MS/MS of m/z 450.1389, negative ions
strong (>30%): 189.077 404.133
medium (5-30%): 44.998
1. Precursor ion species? [M+HCOO]-
2. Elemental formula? C19H18F3N5O2
3. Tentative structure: n1(-c2ccc(=O)n(CCNC(=O)c3cccc(C(F)(F)F)c3)n2)nc(C)cc1C
4. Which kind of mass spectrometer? Orbitrap ID-X
5. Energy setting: 20% (normalized)
